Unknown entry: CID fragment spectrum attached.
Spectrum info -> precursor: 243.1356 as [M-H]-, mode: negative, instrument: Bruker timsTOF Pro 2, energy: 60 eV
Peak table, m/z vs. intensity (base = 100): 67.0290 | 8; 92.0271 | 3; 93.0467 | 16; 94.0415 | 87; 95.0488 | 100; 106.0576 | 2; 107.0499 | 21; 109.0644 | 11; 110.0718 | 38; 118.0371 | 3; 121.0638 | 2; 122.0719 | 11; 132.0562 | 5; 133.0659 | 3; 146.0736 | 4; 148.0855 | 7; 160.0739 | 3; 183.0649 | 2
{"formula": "C12H16N6", "smiles": "CCc1nc2n(n1)CC(Nc1cnccn1)CC2", "name": "N-{2-ethyl-5H,6H,7H,8H-[1,2,4]triazolo[1,5-a]pyridin-6-yl}pyrazin-2-amine"}
